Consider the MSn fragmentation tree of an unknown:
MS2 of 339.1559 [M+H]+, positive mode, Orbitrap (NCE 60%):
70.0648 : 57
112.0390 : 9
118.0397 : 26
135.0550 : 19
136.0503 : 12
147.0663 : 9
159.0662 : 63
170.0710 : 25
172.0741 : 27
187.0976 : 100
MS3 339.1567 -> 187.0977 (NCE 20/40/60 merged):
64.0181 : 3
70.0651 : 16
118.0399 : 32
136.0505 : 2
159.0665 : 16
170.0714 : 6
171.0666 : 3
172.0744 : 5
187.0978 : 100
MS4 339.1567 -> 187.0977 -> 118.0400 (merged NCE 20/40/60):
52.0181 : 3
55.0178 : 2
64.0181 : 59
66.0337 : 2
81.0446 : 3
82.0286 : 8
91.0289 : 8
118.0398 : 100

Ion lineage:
C17H19N6O2+ -(C7H8N2O2)-> C10H11N4+ -(C4H7N)-> C6H4N3+
Based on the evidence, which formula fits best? C17H18N6O2
Can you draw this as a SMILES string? CNC(=O)c1cc(OC2CCN(c3ncnc4[nH]ccc34)C2)ccn1
